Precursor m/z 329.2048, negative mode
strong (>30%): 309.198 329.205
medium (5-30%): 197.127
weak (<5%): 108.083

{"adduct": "[M-H]-", "neutral_mass": "330.2119", "candidate_formulas": "C17H28F2N2O2 (+0.6 ppm), C19H32ClFO (-1.5 ppm), C19H35ClS (-8.2 ppm), C15H30N4O2S (+9.5 ppm); 18 CHNOPSFCl formulas within 10 ppm", "formula": "C17H28F2N2O2", "precursor_ion": "C17H27F2N2O2-", "fragments": "309.198 C17H26FN2O2-", "neutral_losses": "FH (hydrogen fluoride) to 309.198", "smiles": "O=C(NCC1CCC(F)(F)CC1)NC1CCOC2(CCCC2)C1", "instrument": "Bruker timsTOF Pro 2", "collision_energy": "20 eV", "ccs": "184.9"}
